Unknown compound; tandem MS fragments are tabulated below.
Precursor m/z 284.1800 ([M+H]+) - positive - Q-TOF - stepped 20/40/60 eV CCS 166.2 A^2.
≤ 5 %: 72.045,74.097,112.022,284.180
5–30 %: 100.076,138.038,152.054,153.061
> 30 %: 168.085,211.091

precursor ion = C14H26N3OS+
fragments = 211.091 C10H15N2OS+, 168.085 C9H14NS+, 153.061 C8H11NS+, 152.054 C8H10NS+, 138.038 C7H8NS+
neutral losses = C4H11N (diethylamine) to 211.091
formula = C14H25N3OS
rdbe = 4
groups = urea; thiazole
name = 1-[1-(4-tert-butyl-1,3-thiazol-2-yl)ethyl]-3,3-diethylurea
smiles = C(C)N(CC)C(=O)NC(C)c1nc(C(C)(C)C)cs1
